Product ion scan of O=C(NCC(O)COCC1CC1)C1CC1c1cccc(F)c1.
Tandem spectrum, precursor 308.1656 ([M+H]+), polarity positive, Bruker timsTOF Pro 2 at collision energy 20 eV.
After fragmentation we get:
{"mass_to_charge": [236.109, 163.056, 254.120, 308.166, 92.071, 146.118, 237.093, 290.155, 74.060],
 "i": [100, 76, 66, 29, 26, 17, 13, 11, 11],
 "ann": ["C13H15FNO2+", "C10H8FO+", "C13H17FNO3+", "C17H23FNO3+", "C3H10NO2+", "C7H16NO2+", "C13H14FO3+", "C17H21FNO2+", "C3H8NO+"]}
